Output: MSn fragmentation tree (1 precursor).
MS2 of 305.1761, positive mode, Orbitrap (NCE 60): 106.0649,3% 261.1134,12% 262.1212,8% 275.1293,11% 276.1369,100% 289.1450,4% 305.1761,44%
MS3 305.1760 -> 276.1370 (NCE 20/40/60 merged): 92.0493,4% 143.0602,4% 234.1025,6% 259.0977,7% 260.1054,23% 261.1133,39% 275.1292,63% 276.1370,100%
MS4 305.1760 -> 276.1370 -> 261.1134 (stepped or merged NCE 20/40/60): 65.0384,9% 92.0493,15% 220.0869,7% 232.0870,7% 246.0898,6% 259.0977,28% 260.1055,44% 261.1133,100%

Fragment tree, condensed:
C19H21N4+ -(C2H5)-> C17H16N4+ -(CH3)-> C16H13N4+
ADDUCT: [M+H]+
FORMULA: C19H20N4
SMILES: CCCc1nc2c(C)cc(-c3nc4ccccc4n3C)cc2[nH]1
